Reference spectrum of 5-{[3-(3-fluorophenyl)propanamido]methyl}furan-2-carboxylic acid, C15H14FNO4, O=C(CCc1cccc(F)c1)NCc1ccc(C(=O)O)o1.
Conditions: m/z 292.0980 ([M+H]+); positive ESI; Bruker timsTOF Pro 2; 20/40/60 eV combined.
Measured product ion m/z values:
[69.034,6]
[77.039,4]
[78.034,3]
[79.018,35]
[81.034,3]
[96.044,6]
[97.029,23]
[103.054,13]
[109.045,7]
[123.061,18]
[124.039,4]
[125.024,100]
[151.056,18]
[177.035,11]
[201.071,4]
[213.071,2]
[245.062,24]
[274.087,30]
Collision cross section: 163.1
